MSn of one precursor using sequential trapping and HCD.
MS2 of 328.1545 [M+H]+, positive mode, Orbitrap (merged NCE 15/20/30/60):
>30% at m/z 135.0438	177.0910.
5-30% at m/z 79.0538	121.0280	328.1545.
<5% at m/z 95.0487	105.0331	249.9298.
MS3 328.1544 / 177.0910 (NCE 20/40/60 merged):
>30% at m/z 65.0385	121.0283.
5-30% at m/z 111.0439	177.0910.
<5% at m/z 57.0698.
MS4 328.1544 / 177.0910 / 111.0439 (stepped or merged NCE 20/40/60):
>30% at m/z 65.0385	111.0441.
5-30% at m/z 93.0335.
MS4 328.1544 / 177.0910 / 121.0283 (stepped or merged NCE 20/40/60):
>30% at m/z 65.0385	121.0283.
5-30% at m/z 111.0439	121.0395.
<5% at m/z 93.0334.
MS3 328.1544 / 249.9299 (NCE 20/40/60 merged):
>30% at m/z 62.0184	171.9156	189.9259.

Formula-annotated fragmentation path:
C19H22NO4+, minus C8H9NO2 gives C11H13O2+, minus C4H8 gives C7H5O2+
State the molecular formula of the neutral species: C19H21NO4
Structure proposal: O1COc2cc(CNC(=O)c3ccc(OCCCC)cc3)ccc21
